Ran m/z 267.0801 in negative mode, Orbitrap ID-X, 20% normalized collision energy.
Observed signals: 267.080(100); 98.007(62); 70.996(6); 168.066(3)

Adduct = [M-H]-
Candidate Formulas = C7H17ClN6OS (+0.3 ppm), C10H18FO5P (-0.8 ppm), C12H16N2O3S (-2.9 ppm); 13 CHNOPSFCl formulas within 5 ppm
Formula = C12H16N2O3S
Precursor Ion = C12H15N2O3S-
Fragments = 98.007 C4H4NS-
Smiles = Cc1ncsc1C(=O)NC1(C(=O)O)CCCCC1
Name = 1-(4-methyl-1,3-thiazole-5-amido)cyclohexane-1-carboxylic acid
